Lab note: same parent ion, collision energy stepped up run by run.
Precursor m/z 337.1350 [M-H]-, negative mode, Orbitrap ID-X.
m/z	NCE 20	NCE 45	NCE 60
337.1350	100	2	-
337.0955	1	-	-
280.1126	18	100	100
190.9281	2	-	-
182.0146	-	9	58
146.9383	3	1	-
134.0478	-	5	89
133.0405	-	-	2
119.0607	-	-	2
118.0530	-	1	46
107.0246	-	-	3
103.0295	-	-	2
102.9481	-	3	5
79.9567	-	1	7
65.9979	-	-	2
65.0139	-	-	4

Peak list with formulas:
182.0146 C7H6N2O2S-
What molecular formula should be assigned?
C15H22N4O3S
Structure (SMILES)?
Cc1nnc(-c2c(C)[nH]c(C)c2S(=O)(=O)N2CCCC(C)C2)o1
